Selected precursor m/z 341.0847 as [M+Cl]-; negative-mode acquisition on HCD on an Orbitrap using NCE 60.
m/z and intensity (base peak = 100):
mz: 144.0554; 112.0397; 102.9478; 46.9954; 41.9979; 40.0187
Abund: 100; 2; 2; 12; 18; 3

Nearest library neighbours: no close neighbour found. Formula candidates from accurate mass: C14H18N4O2S (+0.8 ppm), C12H20FN2O4P (+2.7 ppm), C11H22ClF3N2S (+2.8 ppm), C11H19FN4O3S (-2.9 ppm), C11H16F2N4O4 (+4.4 ppm); 20 CHNOPSFCl formulas within 5 ppm. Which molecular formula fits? C14H18N4O2S. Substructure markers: 41.9979 = cyanate. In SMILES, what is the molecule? CSCCC(CO)NC(=O)c1cc(-c2ccccn2)n[nH]1. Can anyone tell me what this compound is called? N-)1-hydroxy-4-(methylsulfanyl)butan-2-yl(-3-(pyridin-2-yl)-1H-pyrazole-5-carboxamide.
